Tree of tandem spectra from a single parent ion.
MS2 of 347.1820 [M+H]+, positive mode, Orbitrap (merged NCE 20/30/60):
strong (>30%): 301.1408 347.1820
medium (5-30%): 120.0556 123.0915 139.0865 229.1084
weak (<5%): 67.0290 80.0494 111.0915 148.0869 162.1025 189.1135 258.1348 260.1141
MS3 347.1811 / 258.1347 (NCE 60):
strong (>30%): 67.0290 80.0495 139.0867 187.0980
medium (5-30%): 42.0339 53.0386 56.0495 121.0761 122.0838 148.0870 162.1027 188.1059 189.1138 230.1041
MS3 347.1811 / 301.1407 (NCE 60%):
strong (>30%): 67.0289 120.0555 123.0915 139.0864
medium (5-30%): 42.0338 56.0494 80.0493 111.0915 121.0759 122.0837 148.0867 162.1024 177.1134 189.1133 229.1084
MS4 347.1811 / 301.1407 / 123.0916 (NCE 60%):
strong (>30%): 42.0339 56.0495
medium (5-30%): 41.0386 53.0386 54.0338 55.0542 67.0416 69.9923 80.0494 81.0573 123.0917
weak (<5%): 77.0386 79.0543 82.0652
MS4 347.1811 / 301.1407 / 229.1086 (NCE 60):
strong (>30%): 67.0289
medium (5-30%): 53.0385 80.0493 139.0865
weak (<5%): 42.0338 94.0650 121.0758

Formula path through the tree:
C16H23N6O3+, minus C2H6O gives C14H17N6O2+
- Candidate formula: C16H22N6O3
- Predicted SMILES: CCOCCn1c(-n2nc(C)c(C)c2C)nc2c1c(=O)[nH]c(=O)n2C
